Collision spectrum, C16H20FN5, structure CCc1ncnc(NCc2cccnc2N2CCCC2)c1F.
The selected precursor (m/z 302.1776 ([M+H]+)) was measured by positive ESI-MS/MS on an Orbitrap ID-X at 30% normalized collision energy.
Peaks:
**large** 161.107
**medium** 149.107	191.034
